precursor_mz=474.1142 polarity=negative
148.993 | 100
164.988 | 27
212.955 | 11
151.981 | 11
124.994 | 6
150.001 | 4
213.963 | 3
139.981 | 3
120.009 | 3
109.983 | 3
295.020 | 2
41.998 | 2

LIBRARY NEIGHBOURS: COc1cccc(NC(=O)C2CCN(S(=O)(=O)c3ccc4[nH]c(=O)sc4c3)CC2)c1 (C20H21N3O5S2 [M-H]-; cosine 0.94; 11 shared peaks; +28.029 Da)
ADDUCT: [M-H]-
FORMULA: C22H25N3O5S2
RDBE: 12
GROUPS: amide, sulfonamide, benzene ring, piperidine, thiazole
SMILES: c1cc(OCC)ccc1CNC(=O)C1CCN(S(=O)(=O)c2ccc3[nH]c(=O)sc3c2)CC1
NAME: N-[(4-ETHOXYPHENYL)METHYL]-1-[(2-OXO-2,3-DIHYDRO-1,3-BENZOTHIAZOL-6-YL)SULFONYL]PIPERIDINE-4-CARBOXAMIDE
INSTRUMENT: Orbitrap ID-X
COLLISION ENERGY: 60% (normalized)
